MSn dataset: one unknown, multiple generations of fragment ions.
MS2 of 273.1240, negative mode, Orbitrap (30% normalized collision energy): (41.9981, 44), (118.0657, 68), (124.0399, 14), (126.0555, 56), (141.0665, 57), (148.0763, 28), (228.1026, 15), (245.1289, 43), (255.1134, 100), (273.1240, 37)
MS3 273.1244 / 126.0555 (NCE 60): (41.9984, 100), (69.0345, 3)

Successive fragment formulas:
C15H17N2O3-, minus C9H9NO gives C6H8NO2-
Q: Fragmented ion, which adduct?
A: [M-H]-
Q: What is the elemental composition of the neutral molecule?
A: C15H18N2O3
Q: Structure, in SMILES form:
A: O=C1CC(C(=O)NC2c3ccccc3CC2O)CCN1
